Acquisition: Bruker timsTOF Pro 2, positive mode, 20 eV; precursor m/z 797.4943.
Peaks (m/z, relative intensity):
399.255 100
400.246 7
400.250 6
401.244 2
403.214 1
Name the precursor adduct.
[2M+H]+
Which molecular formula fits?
C21H30N6O2
